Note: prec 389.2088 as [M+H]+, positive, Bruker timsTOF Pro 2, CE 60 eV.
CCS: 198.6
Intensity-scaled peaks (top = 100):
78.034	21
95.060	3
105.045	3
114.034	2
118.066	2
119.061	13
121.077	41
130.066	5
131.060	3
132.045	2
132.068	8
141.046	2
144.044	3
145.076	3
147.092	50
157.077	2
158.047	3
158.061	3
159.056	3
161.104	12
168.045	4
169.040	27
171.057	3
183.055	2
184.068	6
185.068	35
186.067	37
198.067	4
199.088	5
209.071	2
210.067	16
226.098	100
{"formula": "C22H24N6O", "smiles": "CC(CN1CCN(c2ccccn2)CC1)Nc1ncnc2c1oc1ccccc12"}
